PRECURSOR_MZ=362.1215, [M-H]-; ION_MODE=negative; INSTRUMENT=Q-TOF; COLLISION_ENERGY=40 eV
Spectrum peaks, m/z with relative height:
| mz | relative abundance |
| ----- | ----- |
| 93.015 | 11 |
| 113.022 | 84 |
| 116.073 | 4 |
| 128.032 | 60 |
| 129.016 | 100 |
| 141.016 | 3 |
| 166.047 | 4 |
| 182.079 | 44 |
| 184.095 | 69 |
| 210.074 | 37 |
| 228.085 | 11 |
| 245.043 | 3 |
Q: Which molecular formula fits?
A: C19H19F2NO4
Q: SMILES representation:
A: CC(CNC(=O)C(Oc1ccc(F)c(F)c1)c1ccccc1)CC(=O)O
